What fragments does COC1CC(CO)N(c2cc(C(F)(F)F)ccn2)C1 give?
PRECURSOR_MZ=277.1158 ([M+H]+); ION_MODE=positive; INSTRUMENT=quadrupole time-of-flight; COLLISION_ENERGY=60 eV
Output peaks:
75.004,"7"  80.050,"7"  117.058,"10"  118.053,"10"  126.015,"42"  131.061,"7"  146.022,"100"  163.048,"7"  175.049,"10"  185.045,"11"  186.044,"8"  187.048,"52"  199.048,"9"  201.063,"7"  212.056,"9"
CCS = 156.3
